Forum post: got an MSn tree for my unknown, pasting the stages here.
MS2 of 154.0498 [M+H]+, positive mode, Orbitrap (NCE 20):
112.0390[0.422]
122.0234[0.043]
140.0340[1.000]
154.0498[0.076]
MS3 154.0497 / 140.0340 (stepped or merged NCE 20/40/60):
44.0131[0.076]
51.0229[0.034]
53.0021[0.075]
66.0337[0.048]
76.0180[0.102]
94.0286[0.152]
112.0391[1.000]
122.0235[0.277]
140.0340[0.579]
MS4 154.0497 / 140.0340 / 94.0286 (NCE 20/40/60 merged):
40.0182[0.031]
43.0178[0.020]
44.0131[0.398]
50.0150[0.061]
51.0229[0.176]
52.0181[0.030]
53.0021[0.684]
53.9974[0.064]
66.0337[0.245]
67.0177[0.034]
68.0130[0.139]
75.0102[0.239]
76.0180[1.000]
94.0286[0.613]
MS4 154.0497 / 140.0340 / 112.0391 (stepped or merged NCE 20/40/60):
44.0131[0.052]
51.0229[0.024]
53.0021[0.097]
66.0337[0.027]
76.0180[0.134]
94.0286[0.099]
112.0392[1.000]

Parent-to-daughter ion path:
C7H8NO3+, minus CH2 gives C6H6NO3+, minus CH2O2 gives C5H4NO+
C7H8NO3+, minus CH2 gives C6H6NO3+, minus CO gives C5H6NO2+
Q: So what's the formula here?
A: C7H7NO3
Q: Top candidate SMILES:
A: n1cc(O)ccc1C(=O)OC
